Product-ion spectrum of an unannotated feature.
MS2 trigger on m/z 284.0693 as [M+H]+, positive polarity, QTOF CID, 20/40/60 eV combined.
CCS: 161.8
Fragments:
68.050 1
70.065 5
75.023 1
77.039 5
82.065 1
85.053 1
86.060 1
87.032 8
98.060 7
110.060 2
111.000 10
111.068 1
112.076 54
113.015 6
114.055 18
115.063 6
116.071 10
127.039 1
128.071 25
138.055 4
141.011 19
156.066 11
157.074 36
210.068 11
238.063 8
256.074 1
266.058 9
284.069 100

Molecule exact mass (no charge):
283.0611
Precursor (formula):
C13H15ClNO4+
Assign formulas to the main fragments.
157.074 C7H11NO3+; 141.011 C7H6ClO+; 128.071 C6H10NO2+; 114.055 C5H8NO2+; 112.076 C6H10NO+
Peak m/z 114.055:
C5H8NO2+
Seeing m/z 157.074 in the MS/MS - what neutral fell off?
C6H4ClO
Formula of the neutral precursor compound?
C13H14ClNO4
Unsaturation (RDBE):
7
Detected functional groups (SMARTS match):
carboxylic acid; amide; benzene ring; pyrrolidine; aryl chloride
Identify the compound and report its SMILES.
O=C(O)C1CCN(C(=O)COc2ccccc2Cl)C1
